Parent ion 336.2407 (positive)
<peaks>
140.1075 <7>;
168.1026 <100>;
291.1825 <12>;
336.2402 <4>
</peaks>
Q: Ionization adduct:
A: [M+H]+
Q: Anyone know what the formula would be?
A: C17H29N5O2
Q: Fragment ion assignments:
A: 291.1825 C15H23N4O2+; 168.1026 C9H14NO2+; 140.1075 C8H14NO+
Q: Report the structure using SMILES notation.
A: C1CCCC(=O)N(CC(=O)NCC(c2cnn(C)c2)N(C)C)CC1
Q: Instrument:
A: Bruker timsTOF Pro 2
Q: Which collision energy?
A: 20 eV
